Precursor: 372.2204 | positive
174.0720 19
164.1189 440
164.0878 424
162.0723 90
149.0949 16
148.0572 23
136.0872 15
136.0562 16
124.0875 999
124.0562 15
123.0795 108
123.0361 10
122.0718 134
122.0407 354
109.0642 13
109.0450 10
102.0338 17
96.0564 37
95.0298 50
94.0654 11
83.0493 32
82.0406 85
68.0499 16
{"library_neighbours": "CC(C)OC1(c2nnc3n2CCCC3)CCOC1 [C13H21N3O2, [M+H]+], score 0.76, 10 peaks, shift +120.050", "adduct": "[M+H]+", "candidate_formulas": "C20H26FN5O (+2.7 ppm), C10H30N9O4P (-7.3 ppm), C22H29NO4 (+9.3 ppm); 40 CHNOPSFCl formulas within 10 ppm", "formula": "C20H26FN5O", "fragments": "164.0878 C10H11FN+, 162.0723 C10H9FN+, 123.0795 C8H11O+, 122.0718 C6H8N3+, 122.0407 C7H5FN+", "smiles": "CC(C)(NC(=O)C1CCN(c2ccccc2F)C1)c1nnc2n1CCCC2", "instrument": "Bruker timsTOF Pro 2", "collision_energy": "60 eV", "ccs": "185.9"}
